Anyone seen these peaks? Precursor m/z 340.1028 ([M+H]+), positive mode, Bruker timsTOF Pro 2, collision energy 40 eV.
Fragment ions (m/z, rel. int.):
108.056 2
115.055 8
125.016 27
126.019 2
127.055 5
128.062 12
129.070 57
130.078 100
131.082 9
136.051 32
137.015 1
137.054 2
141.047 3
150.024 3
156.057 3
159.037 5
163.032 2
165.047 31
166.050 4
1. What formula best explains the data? C16H16ClF2N3O
2. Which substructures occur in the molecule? amide, benzene ring, pyrazole, aryl chloride
3. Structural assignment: Cn1cc(C(=O)NC2CC(c3ccccc3Cl)C2)c(C(F)F)n1
4. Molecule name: 3-(difluoromethyl)-1-methyl-N-[(1r,3r)-3-(2-chlorophenyl)cyclobutyl]-1H-pyrazole-4-carboxamide
